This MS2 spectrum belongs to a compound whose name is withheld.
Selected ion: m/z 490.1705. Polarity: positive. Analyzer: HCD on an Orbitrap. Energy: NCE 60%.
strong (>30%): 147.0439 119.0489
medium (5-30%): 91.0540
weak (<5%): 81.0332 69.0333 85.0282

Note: [M+NH4]+ assumed; M = 490.1705 - 18.0338 = 472.1367 Da.
188 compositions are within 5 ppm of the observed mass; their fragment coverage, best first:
C22H26F2O7S -0.1 ppm, 100%
C18H17FN10O5 -0.1 ppm, 100%
C24H24O10 -0.6 ppm, 100%
Parsimony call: C24H24O10 (-0.6 ppm, RDBE 13) beats C22H26F2O7S, which covers the fragments equally but needs more heteroatom kinds.
Main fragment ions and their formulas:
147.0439 C9H7O2+, loss of C15H21NO8; coumaroyl acylium
119.0489 C8H7O+, loss of C16H21NO9
91.0540 C7H7+, loss of C17H21NO10; benzyl/tropylium
81.0332 C5H5O+, loss of C19H23NO9
Cleaved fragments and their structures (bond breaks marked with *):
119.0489 *C=Cc1ccc(O)cc1
Our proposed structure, O=C(C=Cc1ccc(O)cc1)OCC1OC(OC(=Cc2ccccc2)C(=O)O)C(O)C(O)C1O, matches the formula C24H24O10.
